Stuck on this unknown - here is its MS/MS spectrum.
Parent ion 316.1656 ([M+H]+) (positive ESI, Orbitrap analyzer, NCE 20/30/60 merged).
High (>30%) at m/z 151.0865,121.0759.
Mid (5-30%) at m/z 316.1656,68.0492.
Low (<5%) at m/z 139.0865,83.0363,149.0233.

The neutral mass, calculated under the [M+H]+ assumption, is 316.1656 - 1.0073 = 315.1583 Da.
5 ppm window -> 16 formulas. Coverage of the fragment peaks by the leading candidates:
C17H21N3O3 +0.1 ppm, 100%
C10H21N9OS -2.1 ppm, 100%
C12H22ClN7O +2.8 ppm, 99%
C11H22N7O2P +3.4 ppm, 99%
C14H22FN3O4 -3.5 ppm, 99%
Equal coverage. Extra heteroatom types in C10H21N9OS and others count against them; C17H21N3O3 stands (+0.1 ppm, RDBE 9).
Assigned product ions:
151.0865 C8H11N2O+, loss of C9H11NO2
121.0759 C7H9N2+, loss of C10H13NO3
In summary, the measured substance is Cc1ccccc1OCC(=O)NCc1nn(C)c2c1COCC2, of composition C17H21N3O3.
